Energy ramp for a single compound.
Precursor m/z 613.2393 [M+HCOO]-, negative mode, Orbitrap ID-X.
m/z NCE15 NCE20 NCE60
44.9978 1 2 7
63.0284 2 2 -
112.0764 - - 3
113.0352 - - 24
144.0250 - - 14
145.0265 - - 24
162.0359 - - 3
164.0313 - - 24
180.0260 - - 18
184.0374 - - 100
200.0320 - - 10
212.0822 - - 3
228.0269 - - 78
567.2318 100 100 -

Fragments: 567.2318 C29H30F3N6O3-, 113.0352 C4H5N2O2-
Formula: C29H31F3N6O3
Smiles: O=C(NCC(=O)N1CCC(NC2CCC(O)(c3ccc(-c4ncccn4)cn3)CC2)C1)c1cccc(C(F)(F)F)c1
